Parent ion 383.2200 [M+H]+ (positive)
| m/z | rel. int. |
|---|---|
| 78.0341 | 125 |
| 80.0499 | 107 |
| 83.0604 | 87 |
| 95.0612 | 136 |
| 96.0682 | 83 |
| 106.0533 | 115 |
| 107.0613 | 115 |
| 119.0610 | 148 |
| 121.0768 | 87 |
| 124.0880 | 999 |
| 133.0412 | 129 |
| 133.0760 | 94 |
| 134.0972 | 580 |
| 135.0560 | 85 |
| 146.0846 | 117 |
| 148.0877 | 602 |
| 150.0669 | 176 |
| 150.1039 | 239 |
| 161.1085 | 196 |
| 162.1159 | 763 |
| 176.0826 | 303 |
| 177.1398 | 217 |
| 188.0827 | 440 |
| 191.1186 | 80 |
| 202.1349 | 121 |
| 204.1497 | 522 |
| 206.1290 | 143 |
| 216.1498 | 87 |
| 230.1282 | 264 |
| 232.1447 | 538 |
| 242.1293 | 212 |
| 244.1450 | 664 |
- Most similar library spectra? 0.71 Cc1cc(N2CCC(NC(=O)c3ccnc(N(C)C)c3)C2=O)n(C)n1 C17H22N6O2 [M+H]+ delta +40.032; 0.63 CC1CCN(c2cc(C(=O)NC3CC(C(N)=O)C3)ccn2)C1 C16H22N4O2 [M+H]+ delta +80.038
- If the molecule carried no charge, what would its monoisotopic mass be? 382.2117
- Proposed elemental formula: C20H26N6O2
- What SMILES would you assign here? Cn1nc(C)cc1N1CCC(NC(=O)c2ccnc(N3CCC(C)C3)c2)C1=O
- Instrument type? Bruker timsTOF Pro 2
- Energy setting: 60 eV
- Collision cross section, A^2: 209.3
